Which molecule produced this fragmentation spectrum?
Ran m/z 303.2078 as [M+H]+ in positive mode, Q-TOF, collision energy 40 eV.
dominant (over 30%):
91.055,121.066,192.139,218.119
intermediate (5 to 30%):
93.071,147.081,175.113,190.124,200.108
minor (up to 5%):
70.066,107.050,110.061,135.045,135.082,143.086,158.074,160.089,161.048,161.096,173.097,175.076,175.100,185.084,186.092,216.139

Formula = C18H26N2O2
Smiles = COc1ccccc1CC1CCCN1C(=O)CC1(N)CCC1
